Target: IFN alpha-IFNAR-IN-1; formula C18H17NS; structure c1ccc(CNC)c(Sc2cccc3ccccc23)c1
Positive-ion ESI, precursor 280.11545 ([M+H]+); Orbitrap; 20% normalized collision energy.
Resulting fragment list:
# mass/charge  RA
280.11615  28
249.07352  999
247.05798  470
216.09389  88
115.05451  20
